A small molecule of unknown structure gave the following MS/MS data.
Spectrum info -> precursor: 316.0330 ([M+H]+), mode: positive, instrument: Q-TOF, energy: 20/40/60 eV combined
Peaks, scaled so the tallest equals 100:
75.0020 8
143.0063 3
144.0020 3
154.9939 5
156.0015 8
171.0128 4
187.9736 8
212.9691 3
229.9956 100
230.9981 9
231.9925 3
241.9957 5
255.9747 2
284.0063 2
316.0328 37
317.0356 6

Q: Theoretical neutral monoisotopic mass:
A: 315.0245
Q: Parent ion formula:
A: C12H12ClFN3O2S+
Q: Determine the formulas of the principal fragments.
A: 241.9957 C9H6ClFN3S+; 229.9956 C8H6ClFN3S+; 212.9691 C8H3ClFN2S+
Q: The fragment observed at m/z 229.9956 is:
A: C8H6ClFN3S+
Q: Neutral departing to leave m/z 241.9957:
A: C3H6O2
Q: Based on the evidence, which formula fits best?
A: C12H11ClFN3O2S
Q: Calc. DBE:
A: 8
Q: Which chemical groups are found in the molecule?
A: amide, methoxy, benzene ring, aryl fluoride, aryl chloride
Q: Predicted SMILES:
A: COCCC(=O)Nc1nnc(-c2c(F)cccc2Cl)s1
